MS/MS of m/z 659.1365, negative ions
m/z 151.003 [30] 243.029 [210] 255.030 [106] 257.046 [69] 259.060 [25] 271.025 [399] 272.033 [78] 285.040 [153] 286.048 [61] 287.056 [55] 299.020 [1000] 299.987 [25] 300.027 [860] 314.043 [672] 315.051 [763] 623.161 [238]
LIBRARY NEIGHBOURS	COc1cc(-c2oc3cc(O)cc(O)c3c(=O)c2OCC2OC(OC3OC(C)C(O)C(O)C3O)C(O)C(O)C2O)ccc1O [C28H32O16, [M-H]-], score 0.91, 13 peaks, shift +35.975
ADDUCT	[M+Cl]-
NEUTRAL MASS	624.1690
FORMULA	C28H32O16
CLASS	Flavonoids / Flavonoid glycosides
NP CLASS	Shikimates and Phenylpropanoids / Flavonoids
SMILES	COc1cc(-c2oc3cc(O)cc(O)c3c(=O)c2OC2OC(COC3OC(C)C(O)C(O)C3O)C(O)C(O)C2O)ccc1O
INSTRUMENT	Orbitrap ID-X
COLLISION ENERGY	merged NCE 15/20/60
